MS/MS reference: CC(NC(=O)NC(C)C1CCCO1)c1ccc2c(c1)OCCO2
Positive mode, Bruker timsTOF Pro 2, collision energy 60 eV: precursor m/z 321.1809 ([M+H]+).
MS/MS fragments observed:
(91.0545,100) = C7H7+
(163.0761,46) = C10H11O2+
(119.0496,23) = C8H7O+
(99.0810,13) = C6H11O+
(107.0496,13) = C7H7O+
(120.0569,11) = C8H8O+
(79.0545,8) = C6H7+
(117.0705,6) = C9H9+
(135.0447,5) = C8H7O2+
(65.0390,5) = C5H5+
(115.0549,4) = C9H7+
(137.0605,4) = C8H9O2+
(77.0389,4) = C6H5+
(98.0964,4) = C6H12N+
(81.0703,4) = C6H9+
(116.1079,2) = C6H14NO+
CCS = 173.6
